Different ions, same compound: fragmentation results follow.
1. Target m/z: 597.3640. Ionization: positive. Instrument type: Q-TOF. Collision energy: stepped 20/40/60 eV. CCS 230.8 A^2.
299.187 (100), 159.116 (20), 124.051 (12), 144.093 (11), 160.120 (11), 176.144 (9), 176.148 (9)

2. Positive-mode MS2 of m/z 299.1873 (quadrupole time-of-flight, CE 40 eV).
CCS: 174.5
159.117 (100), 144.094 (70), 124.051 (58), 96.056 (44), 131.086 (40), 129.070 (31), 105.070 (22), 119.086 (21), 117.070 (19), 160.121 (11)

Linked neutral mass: 298.1784 from 597.3640 as [2M+H]+; 298.1800 from 299.1873 as [M+H]+
Formula: C17H22N4O
Fragments: from the [2M+H]+ precursor, 299.187 C17H23N4O+; 176.144 C12H18N+; 159.116 C12H15+; 144.093 C11H12+; 124.051 C5H6N3O+
Smiles: Cc1n[nH]c(CC(=O)N2CCCC2c2cccc(C)c2C)n1
